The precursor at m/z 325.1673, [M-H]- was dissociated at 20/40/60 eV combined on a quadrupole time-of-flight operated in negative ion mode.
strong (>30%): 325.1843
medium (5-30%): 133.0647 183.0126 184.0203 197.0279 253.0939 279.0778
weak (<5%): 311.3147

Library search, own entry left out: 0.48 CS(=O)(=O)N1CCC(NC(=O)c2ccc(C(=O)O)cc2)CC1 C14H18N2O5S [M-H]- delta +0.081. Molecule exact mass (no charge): 326.1743. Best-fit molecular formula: C18H22N4O2. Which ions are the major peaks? 133.0647 C9H9O-. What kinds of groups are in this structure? amide; lactam; benzene ring; imidazole. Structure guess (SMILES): c1ccc(CC(=O)NC2CCC(=O)NC2c2cncn2C)c(C)c1.
